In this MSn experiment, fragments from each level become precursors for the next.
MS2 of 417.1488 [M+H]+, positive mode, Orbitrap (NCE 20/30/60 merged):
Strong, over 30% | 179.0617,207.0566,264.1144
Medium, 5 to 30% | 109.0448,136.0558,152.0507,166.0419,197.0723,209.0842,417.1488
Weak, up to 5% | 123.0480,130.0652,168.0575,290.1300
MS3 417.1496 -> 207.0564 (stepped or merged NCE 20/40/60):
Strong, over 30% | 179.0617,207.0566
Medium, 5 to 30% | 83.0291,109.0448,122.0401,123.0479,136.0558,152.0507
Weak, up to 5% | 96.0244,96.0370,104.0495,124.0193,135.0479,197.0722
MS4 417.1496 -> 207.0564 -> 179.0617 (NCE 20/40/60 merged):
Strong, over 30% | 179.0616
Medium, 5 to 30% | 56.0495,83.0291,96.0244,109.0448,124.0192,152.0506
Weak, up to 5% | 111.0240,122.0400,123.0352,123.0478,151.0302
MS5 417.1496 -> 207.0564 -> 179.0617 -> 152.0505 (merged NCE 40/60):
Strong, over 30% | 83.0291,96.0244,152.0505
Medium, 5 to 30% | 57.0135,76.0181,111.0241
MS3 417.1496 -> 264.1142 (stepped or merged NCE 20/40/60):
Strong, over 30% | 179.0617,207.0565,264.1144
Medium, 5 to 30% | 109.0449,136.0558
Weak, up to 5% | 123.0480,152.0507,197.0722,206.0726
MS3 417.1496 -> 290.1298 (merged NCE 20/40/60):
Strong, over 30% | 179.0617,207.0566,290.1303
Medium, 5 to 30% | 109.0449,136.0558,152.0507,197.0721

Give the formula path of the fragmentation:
C21H23ClFN4O2+ -(C11H15ClN2)-> C10H8FN2O2+ -(CO)-> C9H8FN2O+ -(CHN)-> C8H7FNO+
C21H23ClFN4O2+ -(C8H8ClN)-> C13H15FN3O2+
C21H23ClFN4O2+ -(C6H6ClN)-> C15H17FN3O2+
FORMULA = C21H22ClFN4O2
SMILES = O=C(c1cc(N2CCNC2=O)ccc1F)N1CCCN(c2ccccc2Cl)CC1
